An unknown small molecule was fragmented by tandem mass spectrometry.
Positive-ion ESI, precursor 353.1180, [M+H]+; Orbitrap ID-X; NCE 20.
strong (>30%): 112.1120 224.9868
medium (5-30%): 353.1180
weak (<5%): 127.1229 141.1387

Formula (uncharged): C18H22Cl2N2O
SMILES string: c1c(Cl)ccc(Cl)c1-c1ccc(CNCC2CCCN2CC)o1
So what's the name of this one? 1-[5-(2,5-dichlorophenyl)furan-2-yl]-N-[(1-ethylpyrrolidin-2-yl)methyl]methanamine
